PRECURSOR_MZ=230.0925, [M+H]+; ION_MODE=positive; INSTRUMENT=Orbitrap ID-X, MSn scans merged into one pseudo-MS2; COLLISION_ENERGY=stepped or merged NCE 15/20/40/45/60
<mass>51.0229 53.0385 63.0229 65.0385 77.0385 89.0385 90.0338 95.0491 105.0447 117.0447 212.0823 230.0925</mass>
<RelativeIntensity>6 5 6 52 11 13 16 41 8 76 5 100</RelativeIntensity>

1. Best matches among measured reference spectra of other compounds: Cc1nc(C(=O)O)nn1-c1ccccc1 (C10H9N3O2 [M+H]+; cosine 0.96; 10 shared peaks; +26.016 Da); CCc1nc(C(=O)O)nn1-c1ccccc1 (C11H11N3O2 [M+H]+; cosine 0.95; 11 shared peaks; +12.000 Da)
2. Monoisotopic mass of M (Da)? 229.0851
3. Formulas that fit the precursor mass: C12H11N3O2 (+0.4 ppm), C7H14F3N3S (-3.6 ppm), C7H12ClN7 (+4.2 ppm); 6 CHNOPSFCl formulas within 5 ppm
4. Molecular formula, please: C12H11N3O2
5. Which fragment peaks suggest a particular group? 77.0385 = phenyl
6. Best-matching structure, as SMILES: O=C(O)c1nc(C2CC2)n(-c2ccccc2)n1
